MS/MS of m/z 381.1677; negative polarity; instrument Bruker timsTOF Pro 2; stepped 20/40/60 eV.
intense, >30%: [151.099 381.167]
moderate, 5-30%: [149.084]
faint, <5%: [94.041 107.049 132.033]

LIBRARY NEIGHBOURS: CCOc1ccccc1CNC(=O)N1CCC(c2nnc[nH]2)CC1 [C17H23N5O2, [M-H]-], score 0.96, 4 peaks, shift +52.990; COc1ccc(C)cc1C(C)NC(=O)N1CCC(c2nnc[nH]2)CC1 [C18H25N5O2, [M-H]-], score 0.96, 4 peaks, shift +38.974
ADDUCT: [M-H]-
FORMULA: C19H22N6O3
SMILES: COc1ccc(-c2noc(CCC(=O)N3CCC(c4nnc[nH]4)CC3)n2)cc1
